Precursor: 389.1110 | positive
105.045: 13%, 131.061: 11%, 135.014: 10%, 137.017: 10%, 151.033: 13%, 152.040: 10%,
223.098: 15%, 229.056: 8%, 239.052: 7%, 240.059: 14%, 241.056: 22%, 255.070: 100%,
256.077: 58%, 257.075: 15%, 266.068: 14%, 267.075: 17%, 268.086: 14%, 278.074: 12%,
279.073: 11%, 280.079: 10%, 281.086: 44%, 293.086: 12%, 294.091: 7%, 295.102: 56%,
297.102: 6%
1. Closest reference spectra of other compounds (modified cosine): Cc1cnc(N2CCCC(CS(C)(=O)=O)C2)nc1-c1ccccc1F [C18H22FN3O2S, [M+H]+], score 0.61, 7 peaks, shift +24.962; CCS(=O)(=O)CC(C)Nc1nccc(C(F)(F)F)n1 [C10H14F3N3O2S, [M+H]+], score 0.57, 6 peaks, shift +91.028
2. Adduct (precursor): [M+H]+
3. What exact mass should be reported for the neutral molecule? 388.1028
4. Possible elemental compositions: C10H22ClFN8OS2 (+1.7 ppm), C18H20N4O2S2 (+2.5 ppm), C14H18ClFN6O4 (-6.4 ppm); 172 CHNOPSFCl formulas within 10 ppm
5. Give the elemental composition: C18H20N4O2S2
6. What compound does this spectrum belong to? 3-{4-[3-(ethanesulfonyl)azetidin-1-yl]-5,6-dimethylthieno[2,3-d]pyrimidin-2-yl}pyridine
7. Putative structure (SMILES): CCS(=O)(=O)C1CN(c2nc(-c3cccnc3)nc3sc(C)c(C)c23)C1
8. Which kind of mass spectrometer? Bruker timsTOF Pro 2
9. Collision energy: 60 eV
10. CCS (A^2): 191.1
